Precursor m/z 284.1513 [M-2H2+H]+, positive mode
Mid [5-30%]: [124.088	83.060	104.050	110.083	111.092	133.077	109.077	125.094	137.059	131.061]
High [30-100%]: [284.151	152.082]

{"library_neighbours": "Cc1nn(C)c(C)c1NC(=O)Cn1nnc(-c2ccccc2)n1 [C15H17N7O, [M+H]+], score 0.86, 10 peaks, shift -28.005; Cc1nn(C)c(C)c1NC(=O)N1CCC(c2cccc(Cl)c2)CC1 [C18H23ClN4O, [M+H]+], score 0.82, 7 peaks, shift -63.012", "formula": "C15H21N5O", "rdbe": "8", "smiles": "CC(CNC(=O)c1[nH]nc2c1CCCC2)Cn1ccnc1", "instrument": "Bruker timsTOF Pro 2", "collision_energy": "20/40/60 eV combined", "ccs": "169.3"}
